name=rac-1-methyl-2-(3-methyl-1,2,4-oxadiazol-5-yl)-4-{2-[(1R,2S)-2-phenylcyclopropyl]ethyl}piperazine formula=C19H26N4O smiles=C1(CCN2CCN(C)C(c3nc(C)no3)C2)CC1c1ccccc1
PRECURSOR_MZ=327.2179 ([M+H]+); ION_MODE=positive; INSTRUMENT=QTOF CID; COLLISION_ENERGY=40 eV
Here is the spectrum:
- Less abundant (5-30%): 70.066 82.066 98.085 108.082 129.071 145.102 228.163
- Abundant (30-100%): 91.055 111.092 124.101 200.145 243.187
